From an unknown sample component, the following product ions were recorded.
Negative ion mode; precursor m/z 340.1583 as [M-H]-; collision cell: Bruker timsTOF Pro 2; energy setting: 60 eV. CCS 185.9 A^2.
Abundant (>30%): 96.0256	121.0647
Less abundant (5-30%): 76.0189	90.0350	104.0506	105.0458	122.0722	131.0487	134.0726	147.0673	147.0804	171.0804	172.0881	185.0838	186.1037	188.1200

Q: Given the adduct [M-H]-, what is the neutral mass? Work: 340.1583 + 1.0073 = 341.1656 Da.
The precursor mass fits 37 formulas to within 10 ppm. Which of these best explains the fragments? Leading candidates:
C18H20FN5O +1.1 ppm, 100%
C15H21F2N5O2 -2.2 ppm, 100%
C13H23N7O2S +6.4 ppm, 100%
No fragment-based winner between C18H20FN5O and C15H21F2N5O2; C18H20FN5O is assigned (+1.1 ppm, RDBE 11).
What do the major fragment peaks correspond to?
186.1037 C11H12N3-, loss of C7H7FN2O
172.0881 C10H10N3-, loss of C8H9FN2O
134.0726 C7H8N3-, loss of C11H11FN2O
122.0722 C6H8N3-, loss of C12H11FN2O
121.0647 C8H9O-, loss of C10H10FN5
96.0256 C5H3FN-, loss of C13H16N4O
76.0189 C5H2N-, loss of C13H17FN4O
The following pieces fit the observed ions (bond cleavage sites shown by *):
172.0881 *C(c1nc(C2CC2)n[nH]1)C(*)C1CC1
134.0726 *CC(*)c1nc(C2CC2)n[nH]1
122.0722 *C(*)c1nc(C2CC2)n[nH]1
96.0256 *c1ccncc1F
ID: O=C(c1ccncc1F)N1CC(c2nc(C3CC3)n[nH]2)C(C2CC2)C1  FORMULA: C18H20FN5O
